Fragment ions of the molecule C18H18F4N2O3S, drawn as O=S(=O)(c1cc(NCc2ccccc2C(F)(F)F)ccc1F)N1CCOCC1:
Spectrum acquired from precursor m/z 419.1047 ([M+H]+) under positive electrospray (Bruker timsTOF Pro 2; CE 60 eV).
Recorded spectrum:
[
109.045 / 0.36
119.029 / 0.03
139.036 / 0.04
159.042 / 1.00
]
Ion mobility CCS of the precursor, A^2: 190.0
